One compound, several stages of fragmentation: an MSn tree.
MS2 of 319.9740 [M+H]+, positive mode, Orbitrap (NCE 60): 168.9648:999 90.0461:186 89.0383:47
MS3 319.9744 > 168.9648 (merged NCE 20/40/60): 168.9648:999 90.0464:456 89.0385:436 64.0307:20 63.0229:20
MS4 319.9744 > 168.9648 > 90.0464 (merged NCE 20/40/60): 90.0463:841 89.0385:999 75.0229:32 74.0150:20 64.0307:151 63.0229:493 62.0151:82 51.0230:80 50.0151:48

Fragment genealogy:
C14H11BrNOS+ -(C7H5NOS)-> C7H6Br+ -(Br)-> C7H6+
Best-fit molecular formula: C14H10BrNOS. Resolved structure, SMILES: Brc1ccc(CSc2nc3ccccc3o2)cc1.
